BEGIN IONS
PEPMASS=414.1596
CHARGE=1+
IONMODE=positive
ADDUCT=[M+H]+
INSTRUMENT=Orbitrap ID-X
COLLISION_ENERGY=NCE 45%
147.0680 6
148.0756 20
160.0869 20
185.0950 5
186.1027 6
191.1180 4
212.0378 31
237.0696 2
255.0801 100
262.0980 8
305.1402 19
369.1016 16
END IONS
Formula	C20H23N5O3S
Smiles	Cc1cc(-c2cccnc2)nn1CCNC(=O)c1ccc(S(=O)(=O)N(C)C)cc1
